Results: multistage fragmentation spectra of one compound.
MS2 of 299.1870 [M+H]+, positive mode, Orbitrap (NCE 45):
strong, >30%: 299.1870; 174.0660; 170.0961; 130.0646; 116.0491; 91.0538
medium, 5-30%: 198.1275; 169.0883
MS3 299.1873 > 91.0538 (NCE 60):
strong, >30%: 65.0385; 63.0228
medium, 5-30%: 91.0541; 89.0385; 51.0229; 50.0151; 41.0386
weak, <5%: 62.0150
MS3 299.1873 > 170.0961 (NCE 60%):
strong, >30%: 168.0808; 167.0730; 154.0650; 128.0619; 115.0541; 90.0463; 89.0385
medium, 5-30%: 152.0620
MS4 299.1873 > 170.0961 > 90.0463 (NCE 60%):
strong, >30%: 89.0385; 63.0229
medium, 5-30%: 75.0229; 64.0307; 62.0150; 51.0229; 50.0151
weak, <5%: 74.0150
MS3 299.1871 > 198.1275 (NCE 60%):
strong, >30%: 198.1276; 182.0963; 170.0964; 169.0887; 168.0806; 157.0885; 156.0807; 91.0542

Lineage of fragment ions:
C17H23N4O+ -(C10H16N4O)-> C7H7+
- Neutral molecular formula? C17H22N4O
- Report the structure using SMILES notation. n1nn(-c2cccc(CNC(=O)CC)c2)cc1C1CCCC1
